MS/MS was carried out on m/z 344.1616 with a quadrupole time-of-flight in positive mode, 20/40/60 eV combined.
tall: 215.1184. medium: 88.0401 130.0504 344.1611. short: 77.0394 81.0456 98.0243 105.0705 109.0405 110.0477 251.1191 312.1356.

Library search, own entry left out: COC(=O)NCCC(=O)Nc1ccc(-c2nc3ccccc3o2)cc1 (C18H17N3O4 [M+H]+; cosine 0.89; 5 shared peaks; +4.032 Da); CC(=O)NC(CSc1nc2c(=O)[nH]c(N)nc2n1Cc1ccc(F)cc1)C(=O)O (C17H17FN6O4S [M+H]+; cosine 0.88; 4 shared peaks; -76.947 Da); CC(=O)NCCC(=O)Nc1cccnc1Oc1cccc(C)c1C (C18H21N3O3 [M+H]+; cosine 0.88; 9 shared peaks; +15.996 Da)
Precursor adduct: [M+H]+
Which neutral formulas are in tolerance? C18H21N3O4 (+3.3 ppm), C10H26ClN7O2S (-4.1 ppm), C13H30ClN3OS2 (+7.1 ppm), C23H21NO2 (-8.5 ppm); 50 CHNOPSFCl formulas within 10 ppm
Proposed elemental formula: C18H21N3O4
Peak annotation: 215.1184 C13H15N2O+, 130.0504 C5H8NO3+, 105.0705 C8H9+, 88.0401 C3H6NO2+, 81.0456 C4H5N2+
What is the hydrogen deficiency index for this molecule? 10
Which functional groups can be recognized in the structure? amide; methoxy; carbamate; benzene ring; pyridine
Which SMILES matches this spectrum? COC(=O)NCCC(=O)Nc1cccnc1Oc1cccc(C)c1C
